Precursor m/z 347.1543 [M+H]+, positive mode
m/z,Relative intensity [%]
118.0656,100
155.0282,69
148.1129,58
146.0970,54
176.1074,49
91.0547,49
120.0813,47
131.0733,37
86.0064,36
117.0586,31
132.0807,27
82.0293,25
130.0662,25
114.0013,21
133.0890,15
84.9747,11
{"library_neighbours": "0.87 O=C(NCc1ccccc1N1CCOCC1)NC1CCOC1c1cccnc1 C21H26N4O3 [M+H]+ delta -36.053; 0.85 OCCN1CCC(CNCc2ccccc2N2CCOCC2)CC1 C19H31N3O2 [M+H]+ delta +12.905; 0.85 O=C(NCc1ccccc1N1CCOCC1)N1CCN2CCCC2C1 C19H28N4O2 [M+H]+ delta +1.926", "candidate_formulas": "C17H22N4O2S (+2.0 ppm), C13H22N4O7 (-5.3 ppm), C10H19FN10OS (+6.4 ppm), C14H24Cl2N6 (+8.9 ppm); 69 CHNOPSFCl formulas within 10 ppm", "formula": "C17H22N4O2S", "groups": "amide; aniline nitrogen; benzene ring; morpholine", "smiles": "CNc1snc(C)c1C(=O)NCc1ccccc1N1CCOCC1", "instrument": "Bruker timsTOF Pro 2", "collision_energy": "60 eV", "ccs": "178.7"}
